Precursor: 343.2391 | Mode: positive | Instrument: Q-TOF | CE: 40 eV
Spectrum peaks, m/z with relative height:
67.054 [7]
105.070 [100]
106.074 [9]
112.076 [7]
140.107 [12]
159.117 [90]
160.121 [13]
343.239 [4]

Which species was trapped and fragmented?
[M+H]+
Formula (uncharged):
C21H30N2O2
Assigned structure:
Cc1ccccc1C1(C(=O)NCC2(N3CCOCC3)CC2)CCCC1
